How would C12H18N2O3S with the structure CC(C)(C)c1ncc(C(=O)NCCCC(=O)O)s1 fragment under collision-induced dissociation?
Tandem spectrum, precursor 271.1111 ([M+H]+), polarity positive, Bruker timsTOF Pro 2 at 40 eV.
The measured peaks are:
# Dominant (30-100%)
86.0063 [C3H4NS+], 112.0220, 127.0457 [C6H9NS+], 142.0692 [C7H12NS+], 241.0651 [C10H13N2O3S+], 255.0806 [C11H15N2O3S+], 256.0884 [C11H16N2O3S+]
# Intermediate (5-30%)
83.9907 [C3H2NS+], 111.9858 [C4H2NOS+], 126.0377 [C6H8NS+], 138.0016 [C6H4NOS+], 140.0536 [C7H10NS+], 168.0487 [C8H10NOS+], 271.1122 [C12H19N2O3S+]
# Minor (0-5%)
108.0811, 125.0302 [C6H7NS+], 152.0172 [C7H6NOS+], 153.0249 [C7H7NOS+], 154.0318 [C7H8NOS+], 238.0778 [C11H14N2O2S+]
